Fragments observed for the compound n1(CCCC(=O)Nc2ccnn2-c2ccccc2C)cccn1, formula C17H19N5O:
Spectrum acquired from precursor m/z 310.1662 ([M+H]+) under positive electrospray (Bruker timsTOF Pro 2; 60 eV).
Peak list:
132.070, 100%
109.077, 86%
130.066, 77%
133.077, 65%
157.017, 56%
120.081, 52%
69.033, 51%
81.045, 46%
91.055, 35%
147.092, 26%
117.058, 23%
158.048, 23%
145.076, 23%
106.066, 20%
Collision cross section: 167.0
